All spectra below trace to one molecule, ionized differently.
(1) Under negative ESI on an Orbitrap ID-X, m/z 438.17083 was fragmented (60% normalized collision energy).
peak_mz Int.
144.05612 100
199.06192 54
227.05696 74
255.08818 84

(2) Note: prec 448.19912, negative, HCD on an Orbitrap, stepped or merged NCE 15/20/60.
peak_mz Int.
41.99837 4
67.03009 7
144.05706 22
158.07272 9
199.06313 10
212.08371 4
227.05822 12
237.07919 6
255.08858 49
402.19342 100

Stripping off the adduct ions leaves 403.2014 from 438.17083 as [M+Cl]-; 403.2009 from 448.19912 as [M+HCOO]-.
Q: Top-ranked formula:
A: C23H25N5O2
Q: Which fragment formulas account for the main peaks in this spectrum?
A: from the [M+Cl]- precursor, 255.08818 C13H11N4O2-, 199.06192 C10H7N4O-, 144.05612 C8H6N3-
Q: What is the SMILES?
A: Cc1cc(C)c(N2CC(C(=O)NCc3ccnc(-n4ccnc4)c3)CC2=O)c(C)c1
